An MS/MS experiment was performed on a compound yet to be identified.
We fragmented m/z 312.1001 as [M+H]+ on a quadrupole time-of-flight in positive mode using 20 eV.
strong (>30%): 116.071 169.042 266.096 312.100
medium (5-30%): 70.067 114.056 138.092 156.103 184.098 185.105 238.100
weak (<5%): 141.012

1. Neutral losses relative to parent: CH2O2 (formic acid (or H2O + CO)) to 266.096
2. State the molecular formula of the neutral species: C15H18ClNO4
3. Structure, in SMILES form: CCC(Oc1ccccc1Cl)C(=O)N1CCCC1C(=O)O
